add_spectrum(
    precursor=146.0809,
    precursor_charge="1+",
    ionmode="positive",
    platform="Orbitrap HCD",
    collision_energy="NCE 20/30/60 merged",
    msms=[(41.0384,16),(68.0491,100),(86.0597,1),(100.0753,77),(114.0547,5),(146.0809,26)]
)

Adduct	[M+H]+
Formula	C6H11NO3
Smiles	COC1CNC(C(=O)O)C1
Name	(2s,4r)-4-methoxyproline
